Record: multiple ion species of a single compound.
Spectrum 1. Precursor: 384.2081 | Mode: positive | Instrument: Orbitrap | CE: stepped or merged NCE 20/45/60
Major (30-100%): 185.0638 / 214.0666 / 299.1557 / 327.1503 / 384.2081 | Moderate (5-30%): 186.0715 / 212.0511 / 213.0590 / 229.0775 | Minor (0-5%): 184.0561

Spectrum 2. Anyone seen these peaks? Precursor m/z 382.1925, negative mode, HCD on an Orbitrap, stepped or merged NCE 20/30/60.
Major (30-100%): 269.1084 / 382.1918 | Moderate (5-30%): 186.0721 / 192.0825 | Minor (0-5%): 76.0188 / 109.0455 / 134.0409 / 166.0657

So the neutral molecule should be 383.2008 from 384.2081 as [M+H]+; 383.1998 from 382.1925 as [M-H]-.
Q: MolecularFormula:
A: C22H26FN3O2
Q: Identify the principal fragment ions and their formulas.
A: from the [M+H]+ precursor, 327.1503 C19H20FN2O2+; 299.1557 C18H20FN2O+; 214.0666 C13H9FNO+; 186.0715 C12H9FN+; 185.0638 C12H8FN+
Q: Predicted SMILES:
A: Cc1c(F)cc(C(=O)NC2CC2)cc1-c1ccc(C(=O)NCC(C)(C)C)cn1
Q: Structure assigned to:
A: Losmapimod
